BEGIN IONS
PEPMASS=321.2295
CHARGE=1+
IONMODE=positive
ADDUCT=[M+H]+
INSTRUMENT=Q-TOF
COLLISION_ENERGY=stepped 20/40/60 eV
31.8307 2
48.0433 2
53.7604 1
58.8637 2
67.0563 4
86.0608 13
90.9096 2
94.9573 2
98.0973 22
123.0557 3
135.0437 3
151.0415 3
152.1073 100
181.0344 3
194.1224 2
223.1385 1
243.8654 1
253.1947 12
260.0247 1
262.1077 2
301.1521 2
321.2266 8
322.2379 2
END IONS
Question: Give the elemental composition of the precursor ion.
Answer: C17H29N4O2+
Question: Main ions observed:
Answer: 152.1073 C9H14NO+; 123.0557 C6H7N2O+; 98.0973 C6H12N+; 86.0608 C4H8NO+
Question: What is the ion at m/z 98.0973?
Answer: C6H12N+
Question: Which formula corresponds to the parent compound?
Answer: C17H28N4O2
Question: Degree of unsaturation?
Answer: 6
Question: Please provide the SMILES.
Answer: C(CC(=O)N(C)C1CCCC1N1CCC(OC)C1)n1cccn1
Question: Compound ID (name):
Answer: N-[(1R,2S)-2-(3-methoxypyrrolidin-1-yl)cyclopentyl]-N-methyl-3-(1H-pyrazol-1-yl)propanamide
